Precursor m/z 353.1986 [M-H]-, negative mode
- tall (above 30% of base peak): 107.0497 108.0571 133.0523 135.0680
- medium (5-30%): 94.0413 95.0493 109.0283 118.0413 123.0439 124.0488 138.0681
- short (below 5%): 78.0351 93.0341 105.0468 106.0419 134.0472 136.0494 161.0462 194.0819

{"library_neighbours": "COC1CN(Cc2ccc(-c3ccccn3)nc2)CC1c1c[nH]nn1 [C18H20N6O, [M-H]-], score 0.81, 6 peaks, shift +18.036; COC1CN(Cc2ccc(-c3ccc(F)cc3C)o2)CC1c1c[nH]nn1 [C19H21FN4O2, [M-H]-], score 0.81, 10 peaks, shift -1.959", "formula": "C20H26N4O2", "fragments": "135.0680 C6H7N4-; 133.0523 C6H5N4-; 118.0413 C6H4N3-; 109.0283 C6H5O2-; 108.0571 C5H6N3-; 107.0497 C7H7O-; 95.0493 C6H7O-; 94.0413 C4H4N3-", "groups": "amide; methoxy; benzene ring; pyrrolidine", "name": "4-[(3S,4S)-4-methoxy-1-[1-(3-methylphenyl)cyclopentanecarbonyl]pyrrolidin-3-yl]-1H-1,2,3-triazole", "smiles": "COC1CN(C(=O)C2(c3cccc(C)c3)CCCC2)CC1c1c[nH]nn1", "instrument": "Bruker timsTOF Pro 2", "collision_energy": "60 eV", "ccs": "190.2"}
